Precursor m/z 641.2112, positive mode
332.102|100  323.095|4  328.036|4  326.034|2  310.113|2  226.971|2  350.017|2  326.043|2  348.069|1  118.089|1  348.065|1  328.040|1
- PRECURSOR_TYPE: [2M+Na]+
- what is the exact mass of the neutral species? 309.1113
- Molecular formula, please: C17H15N3O3
- What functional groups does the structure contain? amide; aniline nitrogen; nitrile; benzene ring
- Structure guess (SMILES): N#Cc1cccc(NCC(=O)Nc2ccc3c(c2)OCCO3)c1
- Instrument: Bruker timsTOF Pro 2
- Collision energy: 20 eV
- Collision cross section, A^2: 239.7
